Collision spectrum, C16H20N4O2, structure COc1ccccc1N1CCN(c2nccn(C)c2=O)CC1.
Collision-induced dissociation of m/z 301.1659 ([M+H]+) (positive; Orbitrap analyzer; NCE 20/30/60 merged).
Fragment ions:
83.060 3
91.054 2
97.076 3
111.055 2
118.065 6
120.044 16
121.052 7
125.071 18
135.055 3
150.091 9
152.082 100
176.107 3
178.098 3
301.167 36
